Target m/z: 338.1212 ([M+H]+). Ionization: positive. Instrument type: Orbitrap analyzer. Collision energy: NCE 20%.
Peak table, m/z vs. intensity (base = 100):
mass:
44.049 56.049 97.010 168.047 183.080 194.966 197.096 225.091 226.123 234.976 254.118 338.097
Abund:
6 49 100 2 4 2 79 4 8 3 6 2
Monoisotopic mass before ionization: 337.1136
Report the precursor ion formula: C20H20NO2S+
Major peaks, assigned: 254.118 C16H16NO2+; 226.123 C15H16NO+; 225.091 C15H13O2+; 197.096 C14H13O+; 183.080 C13H11O+; 97.010 C5H5S+; 56.049 C3H6N+; 44.049 C2H6N+
Determine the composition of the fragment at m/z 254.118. C16H16NO2+
Neutral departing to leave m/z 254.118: C4H4S
What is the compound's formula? C20H19NO2S
double_bond_equivalents: 12
Which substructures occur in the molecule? amide, benzene ring, thiophene
Structure, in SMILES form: O=C(NCc1cccs1)C(C)Oc1ccc(-c2ccccc2)cc1
